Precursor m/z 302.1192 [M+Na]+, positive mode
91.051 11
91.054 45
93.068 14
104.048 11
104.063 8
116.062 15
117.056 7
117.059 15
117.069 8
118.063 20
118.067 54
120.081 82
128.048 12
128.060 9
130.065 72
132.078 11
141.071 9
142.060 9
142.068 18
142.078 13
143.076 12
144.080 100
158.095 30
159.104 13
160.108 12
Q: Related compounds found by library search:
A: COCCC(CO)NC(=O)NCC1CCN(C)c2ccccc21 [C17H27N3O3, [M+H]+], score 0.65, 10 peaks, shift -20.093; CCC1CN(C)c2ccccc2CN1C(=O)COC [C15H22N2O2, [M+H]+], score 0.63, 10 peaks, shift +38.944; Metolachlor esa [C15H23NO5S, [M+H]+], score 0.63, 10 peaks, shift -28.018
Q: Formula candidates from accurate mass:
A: C8H21N7S2 (0.0 ppm), C15H21NO2S (+2.4 ppm), C12H19F2NO4 (+6.3 ppm), C12H25NO2S2 (-9.6 ppm); 13 CHNOPSFCl formulas within 10 ppm
Q: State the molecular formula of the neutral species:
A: C15H21NO2S
Q: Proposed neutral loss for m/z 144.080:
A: C5H11NaO2S
Q: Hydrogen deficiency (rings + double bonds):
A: 6
Q: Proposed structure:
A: CS(=O)(=O)Cc1ccccc1NCC1CC2CC2C1
Q: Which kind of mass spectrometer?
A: Bruker timsTOF Pro 2
Q: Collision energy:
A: 60 eV
Q: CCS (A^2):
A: 238.4
